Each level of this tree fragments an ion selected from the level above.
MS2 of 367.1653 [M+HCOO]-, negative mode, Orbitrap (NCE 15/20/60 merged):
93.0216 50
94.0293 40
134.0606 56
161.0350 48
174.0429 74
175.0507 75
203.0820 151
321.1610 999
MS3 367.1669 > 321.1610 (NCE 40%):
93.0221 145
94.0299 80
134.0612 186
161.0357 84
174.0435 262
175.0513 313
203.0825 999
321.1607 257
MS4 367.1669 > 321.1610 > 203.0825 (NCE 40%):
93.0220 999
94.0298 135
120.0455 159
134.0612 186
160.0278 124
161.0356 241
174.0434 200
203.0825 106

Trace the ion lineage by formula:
C21H23N2O4- -(CH2O2)-> C20H21N2O2- -(C9H10)-> C11H11N2O2-
{"formula": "C20H22N2O2", "smiles": "Cc1ccccc1C1CC(N(C(=O)c2cncc(O)c2)C2CC2)C1"}
